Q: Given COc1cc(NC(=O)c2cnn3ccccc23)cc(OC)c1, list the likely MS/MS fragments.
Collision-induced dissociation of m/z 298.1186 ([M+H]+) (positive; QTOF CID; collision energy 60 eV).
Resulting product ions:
145.0402 (100), 117.0453 (51), 90.0345 (47), 92.0503 (8), 119.0611 (6), 78.0347 (4)
CCS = 171.1
